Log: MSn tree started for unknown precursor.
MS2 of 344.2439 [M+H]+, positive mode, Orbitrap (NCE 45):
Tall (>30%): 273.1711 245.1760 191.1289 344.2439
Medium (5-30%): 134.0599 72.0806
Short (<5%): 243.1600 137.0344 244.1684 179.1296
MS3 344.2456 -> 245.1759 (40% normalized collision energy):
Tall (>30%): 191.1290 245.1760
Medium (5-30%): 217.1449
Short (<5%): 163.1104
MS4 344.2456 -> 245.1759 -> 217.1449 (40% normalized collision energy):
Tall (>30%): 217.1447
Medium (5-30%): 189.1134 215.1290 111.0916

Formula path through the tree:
C19H30N5O+ -(C5H9NO)-> C14H21N4+ -(C2H4)-> C12H17N4+
Formula:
C19H29N5O
Structure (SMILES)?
O=C(C1CCN(c2cc(N3CCCCC3)ncn2)CC1)N1CCCC1
